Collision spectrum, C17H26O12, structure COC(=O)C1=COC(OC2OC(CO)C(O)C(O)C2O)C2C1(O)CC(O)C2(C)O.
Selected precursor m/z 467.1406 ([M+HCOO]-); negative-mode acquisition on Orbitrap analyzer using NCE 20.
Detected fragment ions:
m/z: 89.024 101.024 119.035 161.046 179.056 223.061 241.071 385.112
Abund: 33 14 19 18 100 32 24 19
